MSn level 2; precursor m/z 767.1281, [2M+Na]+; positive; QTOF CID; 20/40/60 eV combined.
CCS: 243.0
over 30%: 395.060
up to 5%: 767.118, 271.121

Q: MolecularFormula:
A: C17H13FN4O3S
